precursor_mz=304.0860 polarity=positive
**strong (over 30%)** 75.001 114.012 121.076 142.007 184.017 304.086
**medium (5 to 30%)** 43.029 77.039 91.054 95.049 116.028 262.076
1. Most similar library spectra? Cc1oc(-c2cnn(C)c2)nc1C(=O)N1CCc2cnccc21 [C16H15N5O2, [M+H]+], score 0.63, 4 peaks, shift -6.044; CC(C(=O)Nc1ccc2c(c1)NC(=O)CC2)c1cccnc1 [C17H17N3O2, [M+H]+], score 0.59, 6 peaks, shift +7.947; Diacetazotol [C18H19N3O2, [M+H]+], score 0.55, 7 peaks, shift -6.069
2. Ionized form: [M+H]+
3. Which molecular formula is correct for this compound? C13H13N5O2S
4. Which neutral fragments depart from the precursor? C2H2O (ketene) to 262.076
5. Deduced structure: CC(=O)Nc1nnc(CC(=O)NN=Cc2ccccc2)s1
6. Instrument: Orbitrap ID-X, MSn scans merged into one pseudo-MS2
7. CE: stepped or merged NCE 20/30/40/60
